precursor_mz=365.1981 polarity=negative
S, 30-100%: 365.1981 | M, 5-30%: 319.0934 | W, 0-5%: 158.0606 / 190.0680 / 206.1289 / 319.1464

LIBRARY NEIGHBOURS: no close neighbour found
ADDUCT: [M-H]-
FORMULA: C21H26N4O2
GROUPS: amide, lactam, benzene ring, pyrazole
SMILES: c1ccc2c(c1)C(CCNC(=O)c1cn(C)nc1C1CCCCC1)C(=O)N2
INSTRUMENT: Orbitrap ID-X
COLLISION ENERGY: NCE 20
